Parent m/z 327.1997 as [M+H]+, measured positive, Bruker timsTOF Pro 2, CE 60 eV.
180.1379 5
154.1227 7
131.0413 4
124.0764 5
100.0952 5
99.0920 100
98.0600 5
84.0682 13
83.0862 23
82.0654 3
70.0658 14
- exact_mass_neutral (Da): 326.1918
- Which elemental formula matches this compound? C16H24F2N4O
- Putative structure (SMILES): C(c1nccn1C(F)F)N1CCN(C(=O)C2CC(C)(C)C2)CC1
